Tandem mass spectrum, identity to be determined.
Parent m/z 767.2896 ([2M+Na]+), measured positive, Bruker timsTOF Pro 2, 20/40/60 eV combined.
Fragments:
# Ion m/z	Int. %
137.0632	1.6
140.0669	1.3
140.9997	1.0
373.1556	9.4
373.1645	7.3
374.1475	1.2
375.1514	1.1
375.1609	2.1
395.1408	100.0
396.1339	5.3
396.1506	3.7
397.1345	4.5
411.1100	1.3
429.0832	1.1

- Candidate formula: C20H24N2O3S
- Structure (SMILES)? CN(C(=O)CNc1ccccc1Cc1ccccc1)C1CCS(=O)(=O)C1
- Identity: 2-[(2-benzylphenyl)amino]-N-(1,1-dioxo-1lambda6-thiolan-3-yl)-N-methylacetamide
